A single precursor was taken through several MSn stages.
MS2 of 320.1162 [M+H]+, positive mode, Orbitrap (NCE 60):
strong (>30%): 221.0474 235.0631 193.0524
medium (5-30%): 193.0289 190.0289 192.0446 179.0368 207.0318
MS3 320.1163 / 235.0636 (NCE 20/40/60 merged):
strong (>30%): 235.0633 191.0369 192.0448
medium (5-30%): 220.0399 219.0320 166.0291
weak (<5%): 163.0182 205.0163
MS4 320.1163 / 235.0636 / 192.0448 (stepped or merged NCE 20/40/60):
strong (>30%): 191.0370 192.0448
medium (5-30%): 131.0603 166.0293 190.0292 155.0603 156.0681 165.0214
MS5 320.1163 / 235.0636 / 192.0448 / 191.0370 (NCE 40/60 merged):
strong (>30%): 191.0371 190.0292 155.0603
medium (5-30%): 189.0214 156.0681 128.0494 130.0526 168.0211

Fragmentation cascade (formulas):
C16H19ClN3O2+, minus C4H7NO gives C12H12ClN2O+, minus C2H3O gives C10H9ClN2+, minus H gives C10H8ClN2+
- Which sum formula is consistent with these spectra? C16H18ClN3O2
- Give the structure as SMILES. COc1ccc2ncc(Cl)c(N(C)CC(=O)NC3CC3)c2c1
